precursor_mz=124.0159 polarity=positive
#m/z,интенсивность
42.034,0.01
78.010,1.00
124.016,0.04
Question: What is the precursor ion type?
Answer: [M+H]+
Question: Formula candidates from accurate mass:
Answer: C3H6ClNO2 (-0.7 ppm)
Question: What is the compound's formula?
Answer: C3H6ClNO2
Question: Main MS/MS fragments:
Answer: 78.010 C2H5ClN+
Question: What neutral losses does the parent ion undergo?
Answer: CH2O2 (formic acid (or H2O + CO)) to 78.010
Question: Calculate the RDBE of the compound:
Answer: 1
Question: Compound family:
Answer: Carboxylic acids and derivatives / Amino acids, peptides, and analogues
Question: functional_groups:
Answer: carboxylic acid, primary amine
Question: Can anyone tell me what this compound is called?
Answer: 3-Chloro-L-alanine
Question: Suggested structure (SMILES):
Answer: NC(CCl)C(=O)O
Question: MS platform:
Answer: Orbitrap ID-X
Question: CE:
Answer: NCE 20
